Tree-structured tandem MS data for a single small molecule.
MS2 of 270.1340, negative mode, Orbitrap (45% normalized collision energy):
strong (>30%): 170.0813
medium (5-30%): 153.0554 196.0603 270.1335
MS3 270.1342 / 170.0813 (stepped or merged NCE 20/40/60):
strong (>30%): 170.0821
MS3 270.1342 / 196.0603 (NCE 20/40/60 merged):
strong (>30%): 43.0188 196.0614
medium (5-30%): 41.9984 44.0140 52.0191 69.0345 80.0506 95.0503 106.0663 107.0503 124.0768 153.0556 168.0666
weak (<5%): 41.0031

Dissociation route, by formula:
C13H20NO5-, minus C5H8O2 gives C8H12NO3-
C13H20NO5-, minus C4H10O gives C9H10NO4-
adduct	[M-H]-
formula	C13H21NO5
smiles	CC(C)(C)OC(=O)N1C2CCC(C(O)C2)C1C(=O)O
